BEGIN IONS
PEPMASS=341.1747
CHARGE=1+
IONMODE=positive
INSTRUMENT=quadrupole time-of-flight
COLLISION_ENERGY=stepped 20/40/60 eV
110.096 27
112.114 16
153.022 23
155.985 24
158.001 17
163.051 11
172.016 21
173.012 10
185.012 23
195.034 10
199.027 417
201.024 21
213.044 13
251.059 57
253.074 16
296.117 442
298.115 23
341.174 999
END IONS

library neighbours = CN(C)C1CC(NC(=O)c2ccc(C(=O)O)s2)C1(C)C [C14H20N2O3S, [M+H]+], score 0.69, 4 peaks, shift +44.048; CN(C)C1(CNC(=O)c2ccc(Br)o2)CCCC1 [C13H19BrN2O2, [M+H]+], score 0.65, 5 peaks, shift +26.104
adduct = [M+H]+
neutral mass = 340.1666
formula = C16H25ClN4O2
precursor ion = C16H26ClN4O2+
fragments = 296.117 C14H19ClN3O2+; 251.059 C12H12ClN2O2+; 199.027 C8H8ClN2O2+
neutral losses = C2H7N (dimethylamine or ethylamine) to 296.117
smiles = C1C(CN(C)C)C(CN(C)C)CN1c1ncc(C(=O)O)cc1Cl
